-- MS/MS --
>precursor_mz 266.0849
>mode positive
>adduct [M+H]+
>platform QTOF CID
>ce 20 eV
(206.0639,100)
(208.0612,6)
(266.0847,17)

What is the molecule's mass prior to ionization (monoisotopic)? 265.0773
What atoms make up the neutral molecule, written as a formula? C13H15NO3S
Structure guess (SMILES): COC(=O)C(C)(C)c1nc(-c2ccco2)sc1C
